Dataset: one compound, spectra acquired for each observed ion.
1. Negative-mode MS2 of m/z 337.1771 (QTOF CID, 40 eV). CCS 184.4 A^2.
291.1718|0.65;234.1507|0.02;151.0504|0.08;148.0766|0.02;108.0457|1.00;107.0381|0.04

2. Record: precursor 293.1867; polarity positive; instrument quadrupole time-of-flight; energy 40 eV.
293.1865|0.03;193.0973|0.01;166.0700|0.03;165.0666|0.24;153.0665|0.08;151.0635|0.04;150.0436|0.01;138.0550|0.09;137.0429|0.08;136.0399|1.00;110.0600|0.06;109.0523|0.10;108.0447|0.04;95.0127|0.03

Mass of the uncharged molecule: 292.1789 from 337.1771 as [M+HCOO]-, 292.1794 from 293.1867 as [M+H]+.
Formula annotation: C16H24N2O3. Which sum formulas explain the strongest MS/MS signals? from the [M+HCOO]- precursor, 291.1718 C16H23N2O3-, 151.0504 C7H7N2O2-, 108.0457 C6H6NO-, 107.0381 C6H5NO-. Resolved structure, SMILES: Cn1cc(C(=O)NCC2CCOC2C(C)(C)C)ccc1=O.
